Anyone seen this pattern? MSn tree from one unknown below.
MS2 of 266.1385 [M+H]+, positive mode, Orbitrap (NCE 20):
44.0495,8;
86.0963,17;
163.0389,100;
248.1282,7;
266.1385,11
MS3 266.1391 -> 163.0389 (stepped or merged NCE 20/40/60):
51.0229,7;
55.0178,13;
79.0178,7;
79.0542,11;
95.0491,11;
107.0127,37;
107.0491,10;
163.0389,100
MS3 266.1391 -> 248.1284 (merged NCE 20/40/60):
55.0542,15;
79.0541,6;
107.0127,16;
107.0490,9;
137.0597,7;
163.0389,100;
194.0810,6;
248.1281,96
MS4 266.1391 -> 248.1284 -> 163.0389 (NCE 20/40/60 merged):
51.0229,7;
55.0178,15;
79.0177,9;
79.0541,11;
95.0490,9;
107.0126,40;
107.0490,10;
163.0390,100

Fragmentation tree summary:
C14H20NO4+ -(C5H13NO)-> C9H7O3+
C14H20NO4+ -(H2O)-> C14H18NO3+ -(C5H11N)-> C9H7O3+
FORMULA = C14H19NO4
SMILES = CC(O)CCN(C)C(=O)c1cccc2c1OCCO2
